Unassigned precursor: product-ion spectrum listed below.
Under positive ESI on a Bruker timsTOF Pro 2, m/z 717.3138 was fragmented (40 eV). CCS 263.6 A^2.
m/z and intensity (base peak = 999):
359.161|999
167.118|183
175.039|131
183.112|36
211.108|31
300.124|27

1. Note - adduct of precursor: [2M+H]+
2. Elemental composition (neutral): C19H22N2O5
3. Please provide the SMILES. CNC(=O)C12CCOCC1CN(C(=O)c1coc3ccc(OC)cc13)C2
